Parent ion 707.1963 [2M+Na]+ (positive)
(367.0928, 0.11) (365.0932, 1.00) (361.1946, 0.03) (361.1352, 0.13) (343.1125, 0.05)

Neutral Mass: 342.1038
Formula: C18H18N2O3S
Fragments: 365.0932 C18H18N2NaO3S+
Instrument: Bruker timsTOF Pro 2
Collision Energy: 20 eV
Ccs: 257.1
